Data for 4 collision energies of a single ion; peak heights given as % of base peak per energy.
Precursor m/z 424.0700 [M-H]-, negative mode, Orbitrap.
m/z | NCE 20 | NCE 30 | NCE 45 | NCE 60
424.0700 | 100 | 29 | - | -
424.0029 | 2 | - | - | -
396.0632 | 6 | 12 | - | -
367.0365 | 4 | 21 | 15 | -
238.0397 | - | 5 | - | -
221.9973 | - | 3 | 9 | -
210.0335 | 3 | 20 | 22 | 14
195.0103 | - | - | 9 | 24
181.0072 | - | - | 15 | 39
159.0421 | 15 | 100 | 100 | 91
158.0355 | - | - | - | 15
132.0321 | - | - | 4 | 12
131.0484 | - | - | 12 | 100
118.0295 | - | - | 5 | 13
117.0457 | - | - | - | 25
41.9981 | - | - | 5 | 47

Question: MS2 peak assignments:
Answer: 159.0421 C8H6F3-; 41.9981 CNO-
Question: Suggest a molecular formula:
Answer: C17H14F3N5O3S
Question: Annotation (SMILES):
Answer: S(=O)(=O)(NC(=O)Cc1ccc(C(F)(F)F)cc1)c1cccc(-c2nnnn2C)c1
